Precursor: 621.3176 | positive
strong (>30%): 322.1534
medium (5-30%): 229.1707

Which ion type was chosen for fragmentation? [2M+Na]+. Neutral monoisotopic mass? 299.1634. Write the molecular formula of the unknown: C17H21N3O2. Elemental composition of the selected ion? C34H42N6NaO4+. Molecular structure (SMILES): CCc1ccc(-c2noc(C(=O)N3CCC(C)CC3)n2)cc1. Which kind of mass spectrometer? Bruker timsTOF Pro 2. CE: 20/40/60 eV combined. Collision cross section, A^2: 252.2.
